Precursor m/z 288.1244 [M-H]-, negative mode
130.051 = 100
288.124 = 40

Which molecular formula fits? C16H19NO4
Give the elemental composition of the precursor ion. C16H18NO4-
Assign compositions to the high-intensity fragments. 130.051 C5H8NO3-
Functional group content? carboxylic acid, amide, benzene ring, morpholine
Best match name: 4-(1,2,3,4-tetrahydronaphthalene-1-carbonyl)morpholine-2-carboxylic acid
Any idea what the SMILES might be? O=C(O)C1CN(C(=O)C2CCCc3ccccc32)CCO1
Instrument: Bruker timsTOF Pro 2
CE: 20 eV
Collision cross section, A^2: 169.9
